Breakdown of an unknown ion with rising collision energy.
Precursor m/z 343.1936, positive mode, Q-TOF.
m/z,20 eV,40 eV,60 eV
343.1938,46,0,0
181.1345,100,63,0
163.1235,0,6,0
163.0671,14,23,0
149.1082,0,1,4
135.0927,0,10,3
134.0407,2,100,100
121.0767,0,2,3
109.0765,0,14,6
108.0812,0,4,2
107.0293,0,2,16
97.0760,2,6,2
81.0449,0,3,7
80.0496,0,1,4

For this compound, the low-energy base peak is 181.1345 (C10H17N2O+) and the high-energy base peak is 134.0407 (C8H5FN+).
What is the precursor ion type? [M+H]+. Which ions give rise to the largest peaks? 181.1345 C10H17N2O+, 163.0671 C9H8FN2+, 134.0407 C8H5FN+, 109.0765 C6H9N2+, 107.0293 C7H4F+. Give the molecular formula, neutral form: C19H23FN4O. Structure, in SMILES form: CCn1cc(C2OCCCC2CNCc2ccc(C#N)c(F)c2)cn1.
